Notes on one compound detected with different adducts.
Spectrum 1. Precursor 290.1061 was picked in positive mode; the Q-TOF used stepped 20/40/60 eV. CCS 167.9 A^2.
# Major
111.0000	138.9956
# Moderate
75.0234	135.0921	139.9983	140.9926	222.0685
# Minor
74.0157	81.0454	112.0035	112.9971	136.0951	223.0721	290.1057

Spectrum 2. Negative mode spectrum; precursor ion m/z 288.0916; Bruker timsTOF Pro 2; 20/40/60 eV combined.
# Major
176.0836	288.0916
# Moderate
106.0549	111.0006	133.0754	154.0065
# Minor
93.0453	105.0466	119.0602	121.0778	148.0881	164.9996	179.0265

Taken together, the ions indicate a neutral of 289.0988 from 290.1061 as [M+H]+; 289.0989 from 288.0916 as [M-H]-.
1. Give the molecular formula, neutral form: C15H16ClN3O
2. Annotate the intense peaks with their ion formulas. from the [M+H]+ precursor, 222.0685 C12H13ClNO+; 138.9956 C7H4ClO+; 135.0921 C8H11N2+; 111.0000 C6H4Cl+; 75.0234 C6H3+
3. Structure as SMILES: O=C(c1ccc(Cl)cc1)N1CCCCC1c1cn[nH]c1
4. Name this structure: 1-(4-chlorobenzoyl)-2-(1H-pyrazol-4-yl)piperidine
